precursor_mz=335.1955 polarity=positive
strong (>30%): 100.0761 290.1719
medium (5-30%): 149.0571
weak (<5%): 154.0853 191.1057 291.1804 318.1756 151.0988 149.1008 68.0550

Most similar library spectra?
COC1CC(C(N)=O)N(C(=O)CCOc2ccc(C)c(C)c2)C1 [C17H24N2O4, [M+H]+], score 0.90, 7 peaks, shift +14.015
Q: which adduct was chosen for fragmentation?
[M+H]+
Formula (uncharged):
C18H26N2O4
Peak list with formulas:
290.1719 C17H24NO3+, 154.0853 C8H12NO2+, 100.0761 C5H10NO+
What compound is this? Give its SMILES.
COC1CC(C(N)=O)N(C(=O)CCOc2ccc(C(C)C)cc2)C1
Which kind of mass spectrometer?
Bruker timsTOF Pro 2
Which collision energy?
20 eV
CCS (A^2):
188.1
